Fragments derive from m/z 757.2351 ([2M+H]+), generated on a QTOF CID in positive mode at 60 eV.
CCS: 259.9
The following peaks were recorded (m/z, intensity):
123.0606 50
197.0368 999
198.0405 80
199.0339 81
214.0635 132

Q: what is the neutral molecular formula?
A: C19H20ClFN2O3
Q: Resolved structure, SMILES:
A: O=C(NCCc1ccc(F)cc1)NCCc1cc(Cl)c2c(c1)OCCO2
